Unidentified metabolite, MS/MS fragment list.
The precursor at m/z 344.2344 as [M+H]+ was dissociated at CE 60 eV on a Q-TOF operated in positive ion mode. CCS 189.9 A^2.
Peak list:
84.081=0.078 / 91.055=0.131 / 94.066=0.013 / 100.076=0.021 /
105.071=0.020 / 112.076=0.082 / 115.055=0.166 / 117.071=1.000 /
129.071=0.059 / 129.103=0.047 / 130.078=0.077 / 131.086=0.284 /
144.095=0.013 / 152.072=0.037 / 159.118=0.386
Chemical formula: C20H29N3O2
What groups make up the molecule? amide, secondary amine, benzene ring, piperidine
Putative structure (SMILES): C(C)(NCC(=O)N1CCCC(C(N)=O)C1)c1ccc2c(c1)CCCC2
